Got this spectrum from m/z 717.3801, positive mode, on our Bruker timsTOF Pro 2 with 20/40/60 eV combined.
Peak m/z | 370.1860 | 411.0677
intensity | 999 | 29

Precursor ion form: [2M+Na]+
Monoisotopic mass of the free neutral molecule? 347.1957
Identify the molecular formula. C17H25N5O3
Which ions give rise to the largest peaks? 370.1860 C17H25N5NaO3+
